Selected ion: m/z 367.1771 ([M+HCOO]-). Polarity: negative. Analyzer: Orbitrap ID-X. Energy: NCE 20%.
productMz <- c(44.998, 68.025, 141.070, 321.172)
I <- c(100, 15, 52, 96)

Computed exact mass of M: 322.1794. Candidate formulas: C15H27FO6 (-0.8 ppm), C19H22N4O (-1.4 ppm), C11H24ClFN8 (-2.3 ppm), C18H26O5 (+2.7 ppm), C16H23FN4O2 (-5.0 ppm); 13 CHNOPSFCl formulas within 5 ppm. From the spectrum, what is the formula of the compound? C19H22N4O. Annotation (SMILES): CC(C)C(Cn1ccnn1)NC(=O)Cc1cccc2ccccc12.
